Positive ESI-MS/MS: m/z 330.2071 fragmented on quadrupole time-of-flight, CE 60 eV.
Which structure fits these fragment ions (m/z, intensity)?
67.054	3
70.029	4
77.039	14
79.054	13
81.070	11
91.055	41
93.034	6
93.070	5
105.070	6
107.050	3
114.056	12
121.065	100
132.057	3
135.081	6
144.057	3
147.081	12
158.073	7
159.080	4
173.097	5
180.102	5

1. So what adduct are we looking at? [M+H]+
2. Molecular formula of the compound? C20H27NO3
3. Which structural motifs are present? amide, methoxy, benzene ring, morpholine
4. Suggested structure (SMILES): COc1cccc(CC2(C(=O)N3CCOCC3)CC3CCC2C3)c1
